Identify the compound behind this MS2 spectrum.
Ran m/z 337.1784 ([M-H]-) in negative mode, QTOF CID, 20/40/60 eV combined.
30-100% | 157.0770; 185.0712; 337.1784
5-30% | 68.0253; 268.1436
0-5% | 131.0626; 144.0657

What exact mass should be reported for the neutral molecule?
338.1855
Which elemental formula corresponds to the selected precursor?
C18H21N6O-
Top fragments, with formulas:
268.1436 C16H18N3O-; 185.0712 C11H9N2O-; 157.0770 C10H9N2-; 131.0626 C8H7N2-; 68.0253 C2H2N3-
Can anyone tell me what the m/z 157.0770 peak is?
C10H9N2-
Which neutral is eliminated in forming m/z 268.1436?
C2H3N3
Assigned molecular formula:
C18H22N6O
Annotated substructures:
amide; benzene ring; pyrrolidine; imidazole
Proposed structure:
Cc1cccc2[nH]c(CCC(=O)N3CCCC3Cn3cncn3)nc12
Library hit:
3-(4-methyl-1H-1,3-benzodiazol-2-yl)-1-{2-[(1H-1,2,4-triazol-1-yl)methyl]pyrrolidin-1-yl}propan-1-one
